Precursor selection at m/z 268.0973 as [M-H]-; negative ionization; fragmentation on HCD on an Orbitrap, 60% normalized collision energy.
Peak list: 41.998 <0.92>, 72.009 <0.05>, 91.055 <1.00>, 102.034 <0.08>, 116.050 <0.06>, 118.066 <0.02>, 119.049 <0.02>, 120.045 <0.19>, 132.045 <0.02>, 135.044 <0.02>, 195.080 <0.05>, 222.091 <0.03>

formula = C16H15NO3
smiles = O=C(NC(Cc1ccccc1)C(=O)O)c1ccccc1
name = N-Benzoyl-l-phenylalanine
reported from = Penicillium brevicompactum
